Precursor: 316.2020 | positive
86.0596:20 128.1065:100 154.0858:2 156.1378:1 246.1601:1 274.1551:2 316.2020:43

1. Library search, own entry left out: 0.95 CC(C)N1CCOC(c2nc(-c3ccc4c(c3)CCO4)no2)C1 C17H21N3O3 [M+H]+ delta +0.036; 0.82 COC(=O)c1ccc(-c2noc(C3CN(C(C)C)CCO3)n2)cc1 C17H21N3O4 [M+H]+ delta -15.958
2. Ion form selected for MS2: [M+H]+
3. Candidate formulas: C18H25N3O2 (+0.1 ppm), C9H27FN7O2P (-0.2 ppm), C11H25N9S (-2.0 ppm), C13H25F4N3O (+4.3 ppm); 10 CHNOPSFCl formulas within 5 ppm
4. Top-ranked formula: C18H25N3O2
5. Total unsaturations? 8
6. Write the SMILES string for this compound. c1cc(-c2noc(C3CN(C(C)C)CCO3)n2)ccc1C(C)C
7. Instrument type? Orbitrap ID-X
8. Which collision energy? NCE 20%
